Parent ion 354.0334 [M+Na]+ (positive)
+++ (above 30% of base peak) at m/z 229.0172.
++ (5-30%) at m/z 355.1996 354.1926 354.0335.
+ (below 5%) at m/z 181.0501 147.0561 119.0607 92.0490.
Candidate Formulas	C17H14ClNO2S (+2.4 ppm), C11H10FN3O8 (-3.1 ppm), C10H8F3N7OS (-6.4 ppm), C9H15F2N3O4S2 (-9.1 ppm), C10H19ClNO5PS (+9.6 ppm); 94 CHNOPSFCl formulas within 10 ppm
Formula	C17H14ClNO2S
Smiles	O=S(Cc1ccc(Cl)cc1)Cc1cc(-c2ccccc2)on1
Instrument	Bruker timsTOF Pro 2
Collision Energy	20/40/60 eV combined
Ccs	258.8
